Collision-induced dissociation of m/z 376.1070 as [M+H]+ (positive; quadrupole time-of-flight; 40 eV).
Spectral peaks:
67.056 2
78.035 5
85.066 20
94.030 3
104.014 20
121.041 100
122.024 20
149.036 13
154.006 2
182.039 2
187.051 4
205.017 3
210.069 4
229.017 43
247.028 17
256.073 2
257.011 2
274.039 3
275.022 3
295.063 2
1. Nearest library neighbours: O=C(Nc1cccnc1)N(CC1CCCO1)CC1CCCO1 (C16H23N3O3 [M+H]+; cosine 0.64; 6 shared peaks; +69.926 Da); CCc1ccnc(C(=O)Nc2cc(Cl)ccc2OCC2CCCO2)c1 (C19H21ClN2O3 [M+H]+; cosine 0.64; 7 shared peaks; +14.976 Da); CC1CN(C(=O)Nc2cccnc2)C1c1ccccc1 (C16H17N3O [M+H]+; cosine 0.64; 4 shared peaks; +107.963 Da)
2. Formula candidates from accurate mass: C11H18ClN9O2S (+1.2 ppm), C18H18ClN3O4 (+3.0 ppm), C18H15F2N3O4 (-8.9 ppm); 123 CHNOPSFCl formulas within 10 ppm
3. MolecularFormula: C18H18ClN3O4
4. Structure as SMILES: c1cc(Cl)cc(NC(=O)c2cccc(C(N)=O)n2)c1OCC1CCCO1
